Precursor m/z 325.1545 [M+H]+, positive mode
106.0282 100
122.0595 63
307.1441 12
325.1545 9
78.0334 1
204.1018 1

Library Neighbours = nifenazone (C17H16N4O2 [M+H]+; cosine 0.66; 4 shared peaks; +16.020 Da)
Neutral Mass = 324.1474
Formula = C19H20N2O3
Fragments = 307.1441 C19H19N2O2+, 122.0595 C7H8NO+, 106.0282 C6H4NO+
Smiles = CCCCN1C(=O)C(O)(CC(=O)c2cccnc2)c2ccccc21
Instrument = Orbitrap ID-X
Collision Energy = 20% (normalized)
